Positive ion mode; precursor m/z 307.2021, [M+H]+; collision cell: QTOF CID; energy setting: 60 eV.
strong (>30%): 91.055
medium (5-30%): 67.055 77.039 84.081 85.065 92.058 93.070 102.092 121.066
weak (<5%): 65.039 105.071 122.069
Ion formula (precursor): C17H27N2O3+. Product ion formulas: 121.066 C8H9O+; 91.055 C7H7+; 85.065 C5H9O+. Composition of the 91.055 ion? C7H7+. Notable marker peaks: 91.055 = benzyl/tropylium; 77.039 = phenyl. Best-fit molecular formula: C17H26N2O3. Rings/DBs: 6. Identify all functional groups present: methoxy; urea; benzene ring. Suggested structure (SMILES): COc1ccccc1CC(C)(C)NC(=O)NCC1CCCO1.
